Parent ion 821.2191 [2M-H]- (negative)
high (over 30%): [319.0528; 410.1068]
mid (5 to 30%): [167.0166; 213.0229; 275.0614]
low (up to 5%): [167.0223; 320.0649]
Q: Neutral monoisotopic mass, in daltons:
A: 411.1140
Q: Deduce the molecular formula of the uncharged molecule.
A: C22H21NO5S
Q: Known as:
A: 3-(4-{[4-(benzyloxy)phenyl]sulfamoyl}phenyl)propanoic acid
Q: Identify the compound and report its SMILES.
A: O=C(O)CCc1ccc(S(=O)(=O)Nc2ccc(OCc3ccccc3)cc2)cc1
Q: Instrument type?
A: Bruker timsTOF Pro 2
Q: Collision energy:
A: 20/40/60 eV combined
Q: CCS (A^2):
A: 266.9
